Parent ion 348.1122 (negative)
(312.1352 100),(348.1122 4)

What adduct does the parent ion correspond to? [M+Cl]-. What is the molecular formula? C17H19N3O3. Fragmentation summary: 312.1352 C17H18N3O3-. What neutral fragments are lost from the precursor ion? ClH (hydrogen chloride) to 312.1352. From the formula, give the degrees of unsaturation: 10. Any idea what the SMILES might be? CCOC(=O)c1cnn2ccc(NC(=O)C3CC=CCC3)cc12. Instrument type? Orbitrap ID-X. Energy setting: NCE 15.
